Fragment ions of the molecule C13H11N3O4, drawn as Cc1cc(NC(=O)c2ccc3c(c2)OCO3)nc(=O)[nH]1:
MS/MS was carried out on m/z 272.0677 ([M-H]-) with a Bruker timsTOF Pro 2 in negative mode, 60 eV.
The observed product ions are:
+++ [> 30 %]: 93.0344
++ [5–30 %]: 88.0192,91.0199,117.0212,118.0303,121.0314,161.0351,185.0342
Collision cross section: 162.8
